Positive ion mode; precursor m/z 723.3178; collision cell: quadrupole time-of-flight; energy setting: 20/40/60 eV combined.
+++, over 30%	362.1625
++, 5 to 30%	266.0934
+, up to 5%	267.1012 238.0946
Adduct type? [2M+H]+. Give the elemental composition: C20H19N5O2. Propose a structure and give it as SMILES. Cc1ncn(Cc2cccc(NC(=O)c3cc(-c4ccco4)[nH]n3)c2)c1C.
